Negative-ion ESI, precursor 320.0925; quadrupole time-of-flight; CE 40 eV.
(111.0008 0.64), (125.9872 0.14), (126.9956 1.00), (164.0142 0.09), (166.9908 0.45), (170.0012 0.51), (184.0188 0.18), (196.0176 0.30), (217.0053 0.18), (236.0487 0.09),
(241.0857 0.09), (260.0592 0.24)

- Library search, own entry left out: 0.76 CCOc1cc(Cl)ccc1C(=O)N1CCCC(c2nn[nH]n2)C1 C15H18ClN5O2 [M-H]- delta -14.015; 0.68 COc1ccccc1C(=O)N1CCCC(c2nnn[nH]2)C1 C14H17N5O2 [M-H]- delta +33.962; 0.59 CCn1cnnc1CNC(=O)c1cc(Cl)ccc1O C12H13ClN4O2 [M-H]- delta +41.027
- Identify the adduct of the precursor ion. [M-H]-
- Monoisotopic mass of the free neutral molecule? 321.0993
- Elemental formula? C14H16ClN5O2
- Which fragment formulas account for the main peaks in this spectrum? 236.0487 C12H11ClNO2-; 217.0053 C12H6ClO2-; 196.0176 C9H7ClNO2-; 170.0012 C7H5ClNO2-; 166.9908 C8H4ClO2-; 126.9956 C6H4ClO-; 111.0008 C6H4Cl-
- Which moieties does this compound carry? amide, methoxy, benzene ring, piperidine, aryl chloride
- Propose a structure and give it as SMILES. COc1ccc(Cl)cc1C(=O)N1CCCC(c2nnn[nH]2)C1
